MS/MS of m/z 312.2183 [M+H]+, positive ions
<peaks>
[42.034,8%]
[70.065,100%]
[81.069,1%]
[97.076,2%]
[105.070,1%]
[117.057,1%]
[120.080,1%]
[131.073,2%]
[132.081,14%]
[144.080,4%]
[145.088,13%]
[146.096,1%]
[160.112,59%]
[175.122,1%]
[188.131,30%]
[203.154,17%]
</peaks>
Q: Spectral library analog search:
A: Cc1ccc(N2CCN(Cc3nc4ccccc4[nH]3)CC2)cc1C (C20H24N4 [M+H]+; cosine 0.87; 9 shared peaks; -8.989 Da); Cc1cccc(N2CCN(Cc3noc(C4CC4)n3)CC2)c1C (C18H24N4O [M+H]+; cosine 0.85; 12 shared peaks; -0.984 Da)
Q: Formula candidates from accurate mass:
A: C18H25N5 (+0.1 ppm), C14H30FNO5 (+0.7 ppm), C17H29NO4 (+4.4 ppm); 5 CHNOPSFCl formulas within 5 ppm
Q: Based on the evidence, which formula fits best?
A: C18H25N5
Q: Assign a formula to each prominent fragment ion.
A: 188.131 C12H16N2+, 160.112 C11H14N+, 70.065 C4H8N+
Q: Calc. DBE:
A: 9
Q: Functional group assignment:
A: tertiary amine; aniline nitrogen; benzene ring; piperazine
Q: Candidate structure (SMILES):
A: Cc1cccc(N2CCN(Cc3nnc4n3CCC4)CC2)c1C
Q: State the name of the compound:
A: 1-(2,3-dimethylphenyl)-4-({5H,6H,7H-pyrrolo[2,1-c][1,2,4]triazol-3-yl}methyl)piperazine
Q: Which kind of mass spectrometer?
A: Orbitrap ID-X
Q: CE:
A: NCE 60%
